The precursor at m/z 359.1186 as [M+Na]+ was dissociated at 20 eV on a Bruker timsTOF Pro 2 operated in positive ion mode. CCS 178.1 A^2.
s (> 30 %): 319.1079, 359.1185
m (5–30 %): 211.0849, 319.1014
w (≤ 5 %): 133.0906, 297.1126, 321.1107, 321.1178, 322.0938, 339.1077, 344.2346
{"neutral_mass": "336.1285", "formula": "C17H18F2N2O3", "rdbe": "9", "groups": "amide, methoxy, aniline nitrogen, benzene ring", "smiles": "CNC(=O)c1ccc(OC)c(NCc2ccccc2OC(F)F)c1"}
